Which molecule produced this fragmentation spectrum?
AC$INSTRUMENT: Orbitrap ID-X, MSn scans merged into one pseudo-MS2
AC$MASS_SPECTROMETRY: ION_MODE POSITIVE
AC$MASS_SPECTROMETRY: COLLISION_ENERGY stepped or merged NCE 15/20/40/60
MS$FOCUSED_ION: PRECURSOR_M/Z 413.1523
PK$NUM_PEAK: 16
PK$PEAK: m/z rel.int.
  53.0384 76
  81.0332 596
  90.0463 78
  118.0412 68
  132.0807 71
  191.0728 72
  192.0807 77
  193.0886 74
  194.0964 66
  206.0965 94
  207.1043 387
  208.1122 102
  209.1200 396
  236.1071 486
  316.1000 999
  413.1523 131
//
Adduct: [M+H]+
Neutral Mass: 412.1457
Fragments: 316.1000 C17H18NO3S+; 236.1071 C16H14NO+; 208.1122 C15H14N+; 206.0965 C15H12N+; 81.0332 C5H5O+
Formula: C22H24N2O4S
Smiles: Cc1ccc(N(Cc2ccc(C(=O)NCc3ccco3)cc2)S(C)(=O)=O)cc1C
